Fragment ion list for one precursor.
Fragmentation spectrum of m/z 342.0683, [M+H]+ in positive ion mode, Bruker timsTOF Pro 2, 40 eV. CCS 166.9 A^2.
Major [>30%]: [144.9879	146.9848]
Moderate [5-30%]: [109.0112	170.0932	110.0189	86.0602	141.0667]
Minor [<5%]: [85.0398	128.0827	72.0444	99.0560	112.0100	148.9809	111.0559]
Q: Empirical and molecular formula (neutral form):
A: C14H16ClN3O3S
Q: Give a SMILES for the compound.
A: Cc1nnc(C2CN(C(=O)C(C)c3ccc(Cl)s3)CCO2)o1
